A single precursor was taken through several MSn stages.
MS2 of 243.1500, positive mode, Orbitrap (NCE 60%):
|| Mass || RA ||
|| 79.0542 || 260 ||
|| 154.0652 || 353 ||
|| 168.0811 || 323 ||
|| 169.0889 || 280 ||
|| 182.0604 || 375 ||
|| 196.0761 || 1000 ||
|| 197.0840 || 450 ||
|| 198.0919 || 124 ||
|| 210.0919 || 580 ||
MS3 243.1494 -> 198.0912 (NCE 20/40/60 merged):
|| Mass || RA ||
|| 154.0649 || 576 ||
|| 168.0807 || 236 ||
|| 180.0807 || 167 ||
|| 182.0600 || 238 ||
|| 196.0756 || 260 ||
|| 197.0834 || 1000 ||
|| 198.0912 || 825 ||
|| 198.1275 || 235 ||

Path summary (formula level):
C15H19N2O+ -(C2H7N)-> C13H12NO+
Q: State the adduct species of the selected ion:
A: [M+H]+
Q: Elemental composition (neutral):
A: C15H18N2O
Q: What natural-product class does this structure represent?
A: Alkaloids / Pseudoalkaloids / Terpenoid alkaloids
Q: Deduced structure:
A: CC=C1C2C=C(C)CC1(N)c1ccc(=O)[nH]c1C2
Q: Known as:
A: Huperzine A
